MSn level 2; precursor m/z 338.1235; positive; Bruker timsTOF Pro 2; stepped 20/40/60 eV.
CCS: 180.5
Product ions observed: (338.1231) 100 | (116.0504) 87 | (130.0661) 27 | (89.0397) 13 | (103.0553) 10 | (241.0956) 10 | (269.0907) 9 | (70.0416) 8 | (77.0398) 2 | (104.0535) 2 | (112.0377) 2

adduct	[M+H]+
formula	C15H14F3N5O
groups	amide, nitrile, benzene ring, trifluoromethyl
smiles	CC(C(=O)N(Cc1ccc(C#N)cc1)CC(F)(F)F)n1cncn1
